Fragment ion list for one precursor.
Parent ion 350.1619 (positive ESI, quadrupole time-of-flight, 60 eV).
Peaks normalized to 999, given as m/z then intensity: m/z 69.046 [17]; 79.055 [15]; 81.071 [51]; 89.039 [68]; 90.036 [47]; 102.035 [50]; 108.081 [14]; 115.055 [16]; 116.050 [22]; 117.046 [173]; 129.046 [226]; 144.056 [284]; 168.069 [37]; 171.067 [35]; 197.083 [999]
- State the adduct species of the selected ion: [M+H]+
- Composition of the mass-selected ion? C19H20N5O2+
- Which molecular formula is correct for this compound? C19H19N5O2
- SMILES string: CC(c1nc2c3ccccc3ncn2n1)N1C(=O)C2CCCCC2C1=O
